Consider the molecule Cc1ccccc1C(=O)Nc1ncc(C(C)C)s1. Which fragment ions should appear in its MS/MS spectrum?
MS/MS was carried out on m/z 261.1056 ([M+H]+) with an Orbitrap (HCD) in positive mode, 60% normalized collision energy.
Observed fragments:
119.049 <46> [C8H7O+],
109.064 <20>,
107.049 <3> [C7H7O+],
91.054 <100> [C7H7+],
65.038 <5>
